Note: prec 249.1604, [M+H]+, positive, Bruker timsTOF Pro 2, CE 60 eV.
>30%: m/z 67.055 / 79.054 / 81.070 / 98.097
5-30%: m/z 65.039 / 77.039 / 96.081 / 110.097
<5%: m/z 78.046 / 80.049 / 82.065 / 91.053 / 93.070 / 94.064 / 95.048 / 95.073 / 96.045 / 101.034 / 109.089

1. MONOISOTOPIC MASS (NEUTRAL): 248.1525
2. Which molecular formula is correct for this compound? C14H20N2O2
3. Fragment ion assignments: 98.097 C6H12N+, 81.070 C6H9+, 67.055 C5H7+
4. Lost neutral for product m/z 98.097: C8H9NO2
5. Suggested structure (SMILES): O=C1CN(C(=O)C2CC=CC2)C2CCCCC2N1
